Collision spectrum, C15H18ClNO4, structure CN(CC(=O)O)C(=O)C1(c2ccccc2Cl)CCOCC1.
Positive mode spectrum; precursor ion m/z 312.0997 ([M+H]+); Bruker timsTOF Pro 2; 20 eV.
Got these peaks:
125.0158:9 151.0314:5 165.0461:2 177.0476:7 195.0574:100 312.1011:3
Ion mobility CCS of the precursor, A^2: 240.6
